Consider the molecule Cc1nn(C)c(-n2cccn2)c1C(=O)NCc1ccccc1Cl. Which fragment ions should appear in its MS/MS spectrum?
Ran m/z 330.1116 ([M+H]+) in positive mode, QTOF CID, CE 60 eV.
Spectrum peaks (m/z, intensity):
{189.077, 100%} {174.054, 9%} {173.047, 8%} {162.067, 44%} {148.052, 14%} {134.072, 20%} {132.056, 12%} {125.016, 13%} {119.048, 11%} {118.053, 13%} {117.046, 10%} {108.056, 11%} {105.046, 11%} {93.046, 18%} {92.038, 9%} {81.022, 10%}
CCS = 173.2
